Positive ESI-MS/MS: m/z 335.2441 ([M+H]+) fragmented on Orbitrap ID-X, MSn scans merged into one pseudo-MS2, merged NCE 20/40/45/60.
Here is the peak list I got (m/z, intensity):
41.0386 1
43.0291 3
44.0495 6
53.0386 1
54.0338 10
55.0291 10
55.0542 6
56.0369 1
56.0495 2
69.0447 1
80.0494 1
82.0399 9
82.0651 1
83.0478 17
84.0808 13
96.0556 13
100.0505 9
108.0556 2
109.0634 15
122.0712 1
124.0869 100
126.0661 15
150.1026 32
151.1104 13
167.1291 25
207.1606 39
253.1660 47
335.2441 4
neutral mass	334.2369
precursor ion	C18H31N4O2+
fragments	253.1660 C12H21N4O2+; 207.1606 C11H19N4+; 167.1291 C8H15N4+; 151.1104 C8H13N3+; 150.1026 C8H12N3+; 124.0869 C6H10N3+; 109.0634 C5H7N3+; 83.0478 C3H5N3+
formula	C18H30N4O2
rdbe	6
groups	amide
smiles	CCC(OC1CCCCC1)C(=O)NC(C)c1nnc2n1CCCC2
